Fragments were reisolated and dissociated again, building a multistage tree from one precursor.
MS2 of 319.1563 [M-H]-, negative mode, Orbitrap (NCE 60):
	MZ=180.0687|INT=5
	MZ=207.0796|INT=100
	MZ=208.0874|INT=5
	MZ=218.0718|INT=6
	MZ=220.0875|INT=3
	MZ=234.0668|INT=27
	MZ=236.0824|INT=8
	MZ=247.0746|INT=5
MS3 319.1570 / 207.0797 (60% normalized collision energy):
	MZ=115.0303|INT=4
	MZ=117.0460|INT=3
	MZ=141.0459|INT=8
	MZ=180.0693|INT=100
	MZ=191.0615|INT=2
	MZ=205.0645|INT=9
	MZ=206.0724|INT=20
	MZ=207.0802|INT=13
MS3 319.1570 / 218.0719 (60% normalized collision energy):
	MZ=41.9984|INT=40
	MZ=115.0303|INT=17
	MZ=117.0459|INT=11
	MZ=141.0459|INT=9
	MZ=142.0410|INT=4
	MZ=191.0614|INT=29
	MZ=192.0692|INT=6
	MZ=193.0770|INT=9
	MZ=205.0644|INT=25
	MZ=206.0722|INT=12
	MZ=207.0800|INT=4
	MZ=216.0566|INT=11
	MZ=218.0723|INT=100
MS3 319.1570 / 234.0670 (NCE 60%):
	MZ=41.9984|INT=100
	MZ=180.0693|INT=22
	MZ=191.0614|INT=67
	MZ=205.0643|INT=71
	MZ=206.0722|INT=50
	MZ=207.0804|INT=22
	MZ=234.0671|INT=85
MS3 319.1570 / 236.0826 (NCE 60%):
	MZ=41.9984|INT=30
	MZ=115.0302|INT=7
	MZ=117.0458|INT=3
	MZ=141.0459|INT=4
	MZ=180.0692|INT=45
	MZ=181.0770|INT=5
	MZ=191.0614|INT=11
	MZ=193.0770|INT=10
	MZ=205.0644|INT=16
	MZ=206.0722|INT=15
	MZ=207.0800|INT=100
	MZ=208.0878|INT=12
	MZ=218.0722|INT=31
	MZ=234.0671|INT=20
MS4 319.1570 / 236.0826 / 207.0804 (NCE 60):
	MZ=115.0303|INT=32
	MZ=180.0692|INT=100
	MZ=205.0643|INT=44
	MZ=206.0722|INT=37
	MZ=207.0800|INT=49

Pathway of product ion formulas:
C19H19N4O-, minus C6H10NO gives C13H9N3-
C19H19N4O-, minus C5H11NO gives C14H8N3-
C19H19N4O-, minus C5H11N gives C14H8N3O-
C19H19N4O-, minus C5H9N gives C14H10N3O-, minus CHO gives C13H9N3-
What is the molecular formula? C19H20N4O. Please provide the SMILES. CN1CCCC1C(=O)Nc1ccc(-c2nc3ccccc3[nH]2)cc1.
